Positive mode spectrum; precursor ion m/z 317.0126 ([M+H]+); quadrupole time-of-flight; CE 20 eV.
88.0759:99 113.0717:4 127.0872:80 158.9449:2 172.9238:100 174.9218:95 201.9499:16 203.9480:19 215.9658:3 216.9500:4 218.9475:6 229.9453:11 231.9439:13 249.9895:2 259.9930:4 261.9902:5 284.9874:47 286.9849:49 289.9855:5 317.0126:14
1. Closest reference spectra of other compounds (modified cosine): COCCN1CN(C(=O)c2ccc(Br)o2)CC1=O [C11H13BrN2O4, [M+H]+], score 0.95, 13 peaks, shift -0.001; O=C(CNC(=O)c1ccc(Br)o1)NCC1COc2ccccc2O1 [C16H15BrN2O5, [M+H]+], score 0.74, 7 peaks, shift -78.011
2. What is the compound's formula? C11H13BrN2O4
3. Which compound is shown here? 1-(3-bromofuran-2-carbonyl)-3-(2-methoxyethyl)imidazolidin-4-one
4. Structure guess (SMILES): COCCN1CN(C(=O)c2occc2Br)CC1=O
